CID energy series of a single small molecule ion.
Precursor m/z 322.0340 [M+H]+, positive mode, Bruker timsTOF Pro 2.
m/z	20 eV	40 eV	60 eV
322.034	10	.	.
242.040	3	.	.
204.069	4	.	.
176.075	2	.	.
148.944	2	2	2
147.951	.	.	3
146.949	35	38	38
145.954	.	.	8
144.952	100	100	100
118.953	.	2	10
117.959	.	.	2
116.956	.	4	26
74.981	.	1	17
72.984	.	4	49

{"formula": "C12H16ClNO3S2", "smiles": "CS(=O)(=O)CC(C)N(C(=O)c1ccc(Cl)s1)C1CC1"}
